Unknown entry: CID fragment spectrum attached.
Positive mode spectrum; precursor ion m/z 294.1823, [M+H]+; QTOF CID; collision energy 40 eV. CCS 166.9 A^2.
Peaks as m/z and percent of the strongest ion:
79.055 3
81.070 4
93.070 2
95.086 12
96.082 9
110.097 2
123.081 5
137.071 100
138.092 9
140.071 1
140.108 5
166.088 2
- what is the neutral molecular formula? C15H23N3O3
- Candidate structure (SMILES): Cc1nn(C)c(C)c1C(=O)N1CCCC(CCC(=O)O)C1
